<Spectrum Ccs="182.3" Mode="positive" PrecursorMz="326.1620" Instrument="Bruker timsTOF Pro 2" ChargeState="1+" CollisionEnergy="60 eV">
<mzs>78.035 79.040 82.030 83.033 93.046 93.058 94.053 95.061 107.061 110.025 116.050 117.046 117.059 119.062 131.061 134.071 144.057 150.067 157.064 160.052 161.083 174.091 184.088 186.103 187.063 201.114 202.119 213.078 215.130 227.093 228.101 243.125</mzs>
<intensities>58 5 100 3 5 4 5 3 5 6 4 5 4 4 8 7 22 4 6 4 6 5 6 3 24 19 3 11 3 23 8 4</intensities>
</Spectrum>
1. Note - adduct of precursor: [M+H]+
2. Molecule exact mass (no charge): 325.1539
3. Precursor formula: C17H20N5O2+
4. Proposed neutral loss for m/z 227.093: C5H9NO
5. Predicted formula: C17H19N5O2
6. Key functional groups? amide; pyridine; pyrazole
7. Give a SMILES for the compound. Cc1cc(C(=O)Nc2cc(C(C)(C)C)nn2-c2ccccn2)on1
